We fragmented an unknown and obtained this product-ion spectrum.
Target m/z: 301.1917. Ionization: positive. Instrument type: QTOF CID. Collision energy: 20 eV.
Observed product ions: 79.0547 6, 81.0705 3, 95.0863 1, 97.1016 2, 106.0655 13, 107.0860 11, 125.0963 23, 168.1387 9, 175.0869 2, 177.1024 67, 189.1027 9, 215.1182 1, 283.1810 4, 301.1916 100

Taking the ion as [M+H]+, the neutral mass is 301.1917 - 1.0073 = 300.1844 Da.
17 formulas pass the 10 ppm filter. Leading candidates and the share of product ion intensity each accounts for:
C9H26FN6O2P +1.8 ppm, 60%
C18H24N2O2 +2.2 ppm, 99%
C8H22F2N8O2 +3.5 ppm, 57%
C11H21FN8O +7.3 ppm, 90%
Top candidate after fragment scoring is C18H24N2O2 at +2.2 ppm with RDBE 8.
Breaking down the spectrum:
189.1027 C11H13N2O+, loss of C7H12O
177.1024 C10H13N2O+, loss of C8H12O
168.1387 C10H18NO+, loss of C8H7NO
125.0963 C8H13O+, loss of C10H12N2O
107.0860 C8H11+, loss of C10H14N2O2
106.0655 C7H8N+, loss of C11H17NO2
79.0547 C6H7+, loss of C12H18N2O2
Proposed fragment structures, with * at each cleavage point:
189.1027 *C(*)NC1CCN(c2ccccc2)C1=O
177.1024 *NC1CCN(c2ccccc2)C1=O
168.1387 *CC(*)NC1CCCC2OCCC12
125.0963 *C1CCCC2OCCC12
Note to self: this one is O=C1C(NC2CCCC3OCCC23)CCN1c1ccccc1, C18H24N2O2.
